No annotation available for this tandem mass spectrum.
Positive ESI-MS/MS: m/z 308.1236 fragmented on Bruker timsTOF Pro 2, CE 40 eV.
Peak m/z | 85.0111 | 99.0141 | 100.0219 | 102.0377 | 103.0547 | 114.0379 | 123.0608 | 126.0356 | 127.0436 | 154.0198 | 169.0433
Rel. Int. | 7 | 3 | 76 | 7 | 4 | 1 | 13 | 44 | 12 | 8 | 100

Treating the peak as [M+H]+ leaves a neutral of 308.1236 - 1.0073 = 307.1163 Da.
formula_candidates=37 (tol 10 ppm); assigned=C15H18FN3OS; error=+2.8 ppm; rdbe=8
Top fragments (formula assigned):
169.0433 C7H9N2OS+, loss of C8H10FN
154.0198 C6H6N2OS+, loss of C9H13FN
123.0608 C8H8F+, loss of C7H11N3OS
103.0547 C8H7+, loss of C7H12FN3OS
100.0219 C4H6NS+, loss of C11H13FN2O
Proposed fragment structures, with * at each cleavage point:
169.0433 *C(=O)NC(C)c1cnc(C)s1
123.0608 *C(C)c1ccc(F)cc1
103.0547 *c1ccc(C(*)C)cc1
100.0219 *c1cnc(C)s1
This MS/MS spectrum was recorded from Cc1ncc(C(C)NC(=O)NC(C)c2ccc(F)cc2)s1, which has the formula C15H18FN3OS.
